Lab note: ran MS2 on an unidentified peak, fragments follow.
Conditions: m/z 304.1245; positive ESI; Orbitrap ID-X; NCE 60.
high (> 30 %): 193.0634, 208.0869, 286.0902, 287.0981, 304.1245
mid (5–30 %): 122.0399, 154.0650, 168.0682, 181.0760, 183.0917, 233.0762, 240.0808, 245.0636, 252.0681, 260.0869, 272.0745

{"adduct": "[M+H]+", "precursor_ion": "C19H15FN3+", "fragments": "287.0981 C19H12FN2+; 286.0902 C19H11FN2+; 272.0745 C18H9FN2+; 245.0636 C17H8FN+; 208.0869 C13H10N3+; 193.0634 C12H7N3+; 181.0760 C12H9N2+; 168.0682 C11H8N2+", "formula": "C19H14FN3", "groups": "aniline nitrogen; nitrile; benzene ring; pyridine; aryl fluoride", "smiles": "Cc1ccc(-c2cc(-c3ccc(F)cc3)nc(N)c2C#N)cc1"}
